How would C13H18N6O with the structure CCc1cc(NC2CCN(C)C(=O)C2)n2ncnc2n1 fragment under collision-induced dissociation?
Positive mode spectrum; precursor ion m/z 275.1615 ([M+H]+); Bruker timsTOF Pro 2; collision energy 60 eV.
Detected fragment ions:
84.0814 / 13 C5H10N+
95.0356 / 32
96.0561 / 25
123.0676 / 100
149.0708 / 27
164.0946 / 20 C7H10N5+
175.0498 / 44
190.0737 / 22 C8H8N5O+
CCS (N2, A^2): 169.0
